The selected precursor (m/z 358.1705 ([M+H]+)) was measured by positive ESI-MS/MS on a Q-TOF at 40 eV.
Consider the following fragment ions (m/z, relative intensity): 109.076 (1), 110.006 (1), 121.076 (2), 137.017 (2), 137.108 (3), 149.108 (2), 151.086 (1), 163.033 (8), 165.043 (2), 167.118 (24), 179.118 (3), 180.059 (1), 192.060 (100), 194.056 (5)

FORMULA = C18H23N5OS
SMILES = CCc1nc(NCC2CCOC2c2ccnn2CC)c2ccsc2n1
